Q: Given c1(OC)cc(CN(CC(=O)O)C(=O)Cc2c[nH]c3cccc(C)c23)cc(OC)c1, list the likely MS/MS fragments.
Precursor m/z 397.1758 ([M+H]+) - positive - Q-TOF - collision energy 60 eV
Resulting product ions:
Intense [>30%]:
144.081 [C10H10N+]	151.076 [C9H11O2+]
Moderate [5-30%]:
77.039 [C6H5+]	91.055 [C7H7+]	121.065 [C8H9O+]	143.073 [C10H9N+]
Faint [<5%]:
108.057 [C7H8O+]	115.055 [C9H7+]	136.052 [C8H8O2+]	142.065 [C10H8N+]	156.081 [C11H10N+]	264.101
Collision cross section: 198.3
